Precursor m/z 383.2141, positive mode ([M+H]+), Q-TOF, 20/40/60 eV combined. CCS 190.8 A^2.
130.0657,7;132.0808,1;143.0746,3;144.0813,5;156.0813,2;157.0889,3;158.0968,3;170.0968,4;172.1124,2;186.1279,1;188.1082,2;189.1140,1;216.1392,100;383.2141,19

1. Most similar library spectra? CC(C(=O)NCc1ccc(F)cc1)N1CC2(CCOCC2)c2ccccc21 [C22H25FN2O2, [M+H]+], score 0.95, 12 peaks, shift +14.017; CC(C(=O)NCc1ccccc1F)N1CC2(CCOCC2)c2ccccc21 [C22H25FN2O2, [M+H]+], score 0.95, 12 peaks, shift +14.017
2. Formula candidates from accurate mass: C24H31O2P (+1.7 ppm), C17H35ClN2O3S (+3.0 ppm), C23H27FN2O2 (+3.1 ppm), C15H31FN4O4S (+4.8 ppm), C18H36ClO4P (+7.5 ppm); 53 CHNOPSFCl formulas within 10 ppm
3. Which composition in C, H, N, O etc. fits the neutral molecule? C23H27FN2O2
4. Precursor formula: C23H28FN2O2+
5. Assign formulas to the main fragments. 170.0968 C12H12N+; 144.0813 C10H10N+
6. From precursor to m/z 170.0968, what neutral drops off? C11H16FNO2
7. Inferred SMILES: CC(C(=O)NCCc1ccc(F)cc1)N1CC2(CCOCC2)c2ccccc21
8. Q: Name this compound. 2-{1,2-dihydrospiro[indole-3,4'-oxan]-1-yl}-N-[2-(4-fluorophenyl)ethyl]propanamide
